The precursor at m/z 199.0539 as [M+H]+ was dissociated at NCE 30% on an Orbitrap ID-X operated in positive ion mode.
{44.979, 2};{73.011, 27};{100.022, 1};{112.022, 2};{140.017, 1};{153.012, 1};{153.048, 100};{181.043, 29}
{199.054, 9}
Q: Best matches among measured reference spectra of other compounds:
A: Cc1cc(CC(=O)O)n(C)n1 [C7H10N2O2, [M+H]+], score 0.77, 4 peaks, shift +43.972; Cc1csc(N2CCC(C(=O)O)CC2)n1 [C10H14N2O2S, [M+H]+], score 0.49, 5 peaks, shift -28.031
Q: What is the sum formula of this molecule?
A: C8H10N2O2S
Q: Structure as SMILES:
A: Cc1nsc(NC2CC2)c1C(=O)O
